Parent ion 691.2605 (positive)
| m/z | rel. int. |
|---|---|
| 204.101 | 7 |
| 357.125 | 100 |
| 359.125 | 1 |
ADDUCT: [2M+Na]+
NEUTRAL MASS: 334.1351
FORMULA: C17H22N2O3S
SMILES: COc1ccc(C(CO)N(C)C(=O)NCc2ccc(C)s2)cc1
INSTRUMENT: Bruker timsTOF Pro 2
COLLISION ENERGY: 40 eV
CCS: 259.9
